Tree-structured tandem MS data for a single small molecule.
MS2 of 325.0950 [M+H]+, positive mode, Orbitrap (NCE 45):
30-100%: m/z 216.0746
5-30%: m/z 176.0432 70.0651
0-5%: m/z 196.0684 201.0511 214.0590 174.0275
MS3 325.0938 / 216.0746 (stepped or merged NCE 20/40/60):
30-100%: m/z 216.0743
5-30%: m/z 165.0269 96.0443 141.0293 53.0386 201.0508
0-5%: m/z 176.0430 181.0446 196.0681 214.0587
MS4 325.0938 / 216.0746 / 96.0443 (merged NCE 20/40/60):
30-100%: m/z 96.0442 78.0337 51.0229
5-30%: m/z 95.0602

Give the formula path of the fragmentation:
C11H16F3N4O2S+, minus C2H7NO2S gives C9H9F3N3+
Question: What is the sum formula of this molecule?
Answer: C11H15F3N4O2S
Question: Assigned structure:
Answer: CN(C1CCN(c2nccc(C(F)(F)F)n2)C1)S(C)(=O)=O
